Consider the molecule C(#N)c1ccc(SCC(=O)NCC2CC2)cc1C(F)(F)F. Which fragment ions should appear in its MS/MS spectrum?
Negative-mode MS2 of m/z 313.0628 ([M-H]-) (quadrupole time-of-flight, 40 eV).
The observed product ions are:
170.0213 100 C8H3F3N-
196.0048 27
216.0101 21 C9H5F3NS-
201.9945 12 C8H3F3NS-
193.9877 9 C9H2F2NS-
201.9901 5
162.0176 4
201.9990 4
